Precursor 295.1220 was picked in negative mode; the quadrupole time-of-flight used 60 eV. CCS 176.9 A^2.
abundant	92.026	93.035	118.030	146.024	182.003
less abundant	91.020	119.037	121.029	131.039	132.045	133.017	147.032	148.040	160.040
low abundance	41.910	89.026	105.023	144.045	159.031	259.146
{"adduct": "[M-H]-", "formula": "C15H21ClN2O2", "smiles": "O=C(NCCN1CCCCCC1)c1cc(O)ccc1Cl"}
